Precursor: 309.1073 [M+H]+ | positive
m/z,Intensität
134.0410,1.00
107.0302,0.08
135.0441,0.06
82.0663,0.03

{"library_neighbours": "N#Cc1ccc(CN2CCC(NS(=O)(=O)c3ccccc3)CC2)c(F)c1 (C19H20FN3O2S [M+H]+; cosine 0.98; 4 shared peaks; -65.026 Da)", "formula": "C15H17FN2O2S", "fragments": "134.0410 C8H5FN+; 107.0302 C7H4F+", "smiles": "N#Cc1cc(F)ccc1CN(C1CC1)C1CCS(=O)(=O)C1", "instrument": "Bruker timsTOF Pro 2", "collision_energy": "40 eV", "ccs": "164.6"}
